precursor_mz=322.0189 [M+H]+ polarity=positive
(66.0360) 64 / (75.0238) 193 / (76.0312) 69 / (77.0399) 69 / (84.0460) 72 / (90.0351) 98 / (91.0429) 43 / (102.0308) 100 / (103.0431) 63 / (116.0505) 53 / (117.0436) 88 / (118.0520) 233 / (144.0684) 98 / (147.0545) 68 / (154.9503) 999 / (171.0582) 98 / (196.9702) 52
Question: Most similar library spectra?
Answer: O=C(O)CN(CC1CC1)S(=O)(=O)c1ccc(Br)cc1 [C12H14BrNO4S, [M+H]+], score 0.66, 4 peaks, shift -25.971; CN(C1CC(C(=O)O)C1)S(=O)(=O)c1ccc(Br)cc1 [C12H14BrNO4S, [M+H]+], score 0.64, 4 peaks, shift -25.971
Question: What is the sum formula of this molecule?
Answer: C13H12BrN3O2
Question: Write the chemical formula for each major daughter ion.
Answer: 171.0582 C10H7N2O+, 154.9503 C6H4Br+, 144.0684 C9H8N2+, 118.0520 C7H6N2+, 75.0238 C6H3+
Question: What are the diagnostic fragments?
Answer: 77.0399 = phenyl
Question: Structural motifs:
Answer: amide, benzene ring, aryl bromide
Question: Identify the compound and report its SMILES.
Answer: CC(=O)N1CC(c2nc(-c3ccccc3Br)no2)C1
Question: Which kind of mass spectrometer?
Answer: Bruker timsTOF Pro 2
Question: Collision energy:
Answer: 60 eV
Question: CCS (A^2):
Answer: 168.1
